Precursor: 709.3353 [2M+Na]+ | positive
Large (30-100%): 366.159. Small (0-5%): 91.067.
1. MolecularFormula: C19H25N3OS
2. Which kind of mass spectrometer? Bruker timsTOF Pro 2
3. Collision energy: 20/40/60 eV combined
4. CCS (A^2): 249.8
